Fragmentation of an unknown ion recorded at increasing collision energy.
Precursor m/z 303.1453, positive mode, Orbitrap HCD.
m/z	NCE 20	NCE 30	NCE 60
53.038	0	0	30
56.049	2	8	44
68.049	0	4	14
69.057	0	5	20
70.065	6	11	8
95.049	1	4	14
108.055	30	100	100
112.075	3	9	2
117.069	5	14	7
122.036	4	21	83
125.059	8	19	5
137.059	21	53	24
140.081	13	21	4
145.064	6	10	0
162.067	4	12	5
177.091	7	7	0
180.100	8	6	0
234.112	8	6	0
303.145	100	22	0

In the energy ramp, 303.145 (C15H19N4O3+) starts as the base peak and 108.055 (C5H6N3+) ends as it.
- PRECURSOR_TYPE: [M+H]+
- Annotate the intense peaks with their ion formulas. 137.059 C8H9O2+, 125.059 C7H9O2+, 122.036 C7H6O2+, 108.055 C5H6N3+, 95.049 C6H7O+, 70.065 C4H8N+, 69.057 C4H7N+, 68.049 C4H6N+
- Suggest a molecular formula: C15H18N4O3
- Which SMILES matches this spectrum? COc1ccccc1OCC(=O)N1CC(Cn2ccnn2)C1
